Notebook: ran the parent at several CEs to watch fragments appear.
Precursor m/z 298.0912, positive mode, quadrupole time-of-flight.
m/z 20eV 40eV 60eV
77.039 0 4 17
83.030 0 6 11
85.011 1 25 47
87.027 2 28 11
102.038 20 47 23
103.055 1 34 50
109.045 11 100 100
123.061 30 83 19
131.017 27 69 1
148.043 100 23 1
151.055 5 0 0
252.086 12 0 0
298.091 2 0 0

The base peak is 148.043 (C5H10NO2S+) when the collision energy is low and 109.045 (C7H6F+) when it is high.
Which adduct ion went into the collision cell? [M+H]+. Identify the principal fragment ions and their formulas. 252.086 C13H15FNOS+; 148.043 C5H10NO2S+; 123.061 C8H8F+; 109.045 C7H6F+; 103.055 C8H7+; 102.038 C4H8NS+; 87.027 C4H7S+. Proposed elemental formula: C14H16FNO3S. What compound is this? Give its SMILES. O=C(CCc1ccc(F)cc1)NC1(C(=O)O)CCSC1.
